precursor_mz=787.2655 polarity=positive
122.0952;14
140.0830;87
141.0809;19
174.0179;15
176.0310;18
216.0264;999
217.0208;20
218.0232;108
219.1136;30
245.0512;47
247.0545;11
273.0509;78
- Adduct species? [2M+H]+
- Proposed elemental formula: C17H23N5O2S2
- Give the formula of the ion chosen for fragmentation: C34H47N10O4S4+
- Degrees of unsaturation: 9
- Annotated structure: c1(SCC(=O)NCC(=O)Nc2c(C)cccc2C)nnc(NC(C)C)s1
- Instrument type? Bruker timsTOF Pro 2
- Energy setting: 60 eV
- Collision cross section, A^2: 263.0
